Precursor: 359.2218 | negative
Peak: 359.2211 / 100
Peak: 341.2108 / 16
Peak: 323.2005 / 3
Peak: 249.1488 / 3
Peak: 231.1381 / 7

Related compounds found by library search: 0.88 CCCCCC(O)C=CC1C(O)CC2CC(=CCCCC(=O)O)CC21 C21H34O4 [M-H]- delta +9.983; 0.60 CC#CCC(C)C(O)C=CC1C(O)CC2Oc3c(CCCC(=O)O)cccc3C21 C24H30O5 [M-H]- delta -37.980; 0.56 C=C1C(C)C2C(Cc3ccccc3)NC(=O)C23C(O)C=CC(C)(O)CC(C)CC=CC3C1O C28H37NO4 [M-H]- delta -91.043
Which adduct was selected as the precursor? [M-H]-
Candidate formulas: C17H33ClN4O2 (-0.4 ppm), C23H33FS (+1.0 ppm), C12H30F2N6O4 (-1.6 ppm), C13H31F3N6S (+2.2 ppm), C22H32O4 (-2.7 ppm); 13 CHNOPSFCl formulas within 5 ppm
Which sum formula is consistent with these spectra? C22H32O4
What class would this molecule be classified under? Lipids and lipid-like molecules > Fatty Acyls > Eicosanoids
Does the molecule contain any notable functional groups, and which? carboxylic acid, alcohol, alkyne
Q: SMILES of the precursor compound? C(CCCC(=O)O)=C1CC2CC(O)C(C=CC(O)C(C)CC#CC)C2C1
Name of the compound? Iloprost
Which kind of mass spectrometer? Orbitrap ID-X
CE: 20% (normalized)
